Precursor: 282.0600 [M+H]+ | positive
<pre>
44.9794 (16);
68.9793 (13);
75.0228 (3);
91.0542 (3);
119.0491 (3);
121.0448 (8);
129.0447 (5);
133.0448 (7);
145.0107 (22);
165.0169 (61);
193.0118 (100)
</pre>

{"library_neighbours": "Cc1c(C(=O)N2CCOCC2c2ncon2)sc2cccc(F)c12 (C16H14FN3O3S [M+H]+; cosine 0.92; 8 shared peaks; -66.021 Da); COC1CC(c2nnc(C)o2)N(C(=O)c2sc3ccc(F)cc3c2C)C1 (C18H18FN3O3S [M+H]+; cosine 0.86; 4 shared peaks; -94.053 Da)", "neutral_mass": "281.0522", "formula": "C13H12FNO3S", "smiles": "Cc1c(C(=O)NC(C)C(=O)O)sc2ccc(F)cc12", "instrument": "Orbitrap ID-X, MSn scans merged into one pseudo-MS2", "collision_energy": "merged NCE 15/20/40/60"}
